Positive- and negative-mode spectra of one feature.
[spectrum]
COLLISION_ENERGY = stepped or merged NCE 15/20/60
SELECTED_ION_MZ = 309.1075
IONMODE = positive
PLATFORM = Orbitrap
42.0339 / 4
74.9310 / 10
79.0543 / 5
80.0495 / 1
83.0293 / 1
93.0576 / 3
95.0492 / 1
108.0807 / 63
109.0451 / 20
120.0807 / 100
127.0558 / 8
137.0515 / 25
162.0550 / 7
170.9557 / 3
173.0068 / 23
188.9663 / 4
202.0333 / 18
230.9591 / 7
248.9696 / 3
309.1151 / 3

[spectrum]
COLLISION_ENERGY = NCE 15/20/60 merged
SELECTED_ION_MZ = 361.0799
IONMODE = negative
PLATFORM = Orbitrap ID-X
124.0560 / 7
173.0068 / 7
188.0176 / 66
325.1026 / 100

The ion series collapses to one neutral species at 326.1108 from 309.1075 as [M+H-H2O]+, 326.1105 from 361.0799 as [M+Cl]-.
{"formula": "C15H19FN2O3S", "fragments": "from the [M+H-H2O]+ precursor, 202.0333 C8H9FNO2S+; 173.0068 C7H6FO2S+; 120.0807 C8H10N+; 109.0451 C7H6F+; 108.0807 C7H10N+", "smiles": "Cc1cc(S(=O)(=O)NCCC(O)c2cccn2C)ccc1F"}
